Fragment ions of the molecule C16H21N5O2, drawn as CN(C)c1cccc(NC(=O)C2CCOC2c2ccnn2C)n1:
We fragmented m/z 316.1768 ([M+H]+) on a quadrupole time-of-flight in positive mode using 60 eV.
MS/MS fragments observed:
* 68.050 0.19 C4H6N+
* 77.039 0.13
* 79.042 0.15 C5H5N+
* 79.054 0.19
* 80.049 0.29 C5H6N+
* 81.045 0.29 C4H5N2+
* 82.065 0.17
* 92.049 0.24 C6H6N+
* 93.057 0.14 C6H7N+
* 94.053 0.09 C5H6N2+
* 94.066 0.18
* 95.061 0.13 C5H7N2+
* 104.049 0.14 C7H6N+
* 106.053 0.26 C6H6N2+
* 106.066 0.09 C7H8N+
* 109.077 1.00 C6H9N2+
* 119.062 0.13 C7H7N2+
* 121.040 0.07 C6H5N2O+
* 121.077 0.37 C7H9N2+
* 134.072 0.12 C7H8N3+
Ion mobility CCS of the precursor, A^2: 175.4
